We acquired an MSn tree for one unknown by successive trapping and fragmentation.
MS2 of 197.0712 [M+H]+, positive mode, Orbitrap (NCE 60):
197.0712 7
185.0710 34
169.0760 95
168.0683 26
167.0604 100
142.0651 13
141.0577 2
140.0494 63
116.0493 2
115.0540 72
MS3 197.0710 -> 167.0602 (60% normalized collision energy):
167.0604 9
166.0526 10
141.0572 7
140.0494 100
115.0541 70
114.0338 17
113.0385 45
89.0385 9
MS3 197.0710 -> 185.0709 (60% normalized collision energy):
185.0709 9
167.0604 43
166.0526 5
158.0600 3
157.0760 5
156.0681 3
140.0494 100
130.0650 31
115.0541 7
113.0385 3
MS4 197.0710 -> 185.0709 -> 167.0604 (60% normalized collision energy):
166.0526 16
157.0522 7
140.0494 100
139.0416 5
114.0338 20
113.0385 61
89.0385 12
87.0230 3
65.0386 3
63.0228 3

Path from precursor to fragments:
C12H9N2O+ -(CH2O)-> C11H7N2+
C12H9N2O+ -(C)-> C11H9N2O+ -(H2O)-> C11H7N2+
Question: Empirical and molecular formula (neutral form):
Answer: C12H8N2O
Question: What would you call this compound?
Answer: 9H-pyrido[3,4-b]indole-1-carbaldehyde
Question: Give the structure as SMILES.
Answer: O=Cc1nccc2c1[nH]c1ccccc12
Question: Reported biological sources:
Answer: Picrasma quassioides
